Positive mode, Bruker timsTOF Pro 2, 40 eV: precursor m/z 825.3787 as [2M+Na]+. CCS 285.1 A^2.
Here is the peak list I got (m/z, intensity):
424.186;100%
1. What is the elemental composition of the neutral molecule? C21H27N3O5
